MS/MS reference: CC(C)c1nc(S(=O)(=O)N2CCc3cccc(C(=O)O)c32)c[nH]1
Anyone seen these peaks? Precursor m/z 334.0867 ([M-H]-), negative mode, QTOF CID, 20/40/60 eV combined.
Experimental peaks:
65.0146 [35] = C3HN2-
108.0693 [524] = C6H8N2-
109.0407 [150]
109.0767 [122] = C6H9N2-
124.0642 [385]
172.0314 [595] = C6H8N2O2S-
189.0339 [88]
226.1351 [23]
290.0969 [1000] = C14H16N3O2S-
334.0860 [270] = C15H16N3O4S-
Collision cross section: 171.2
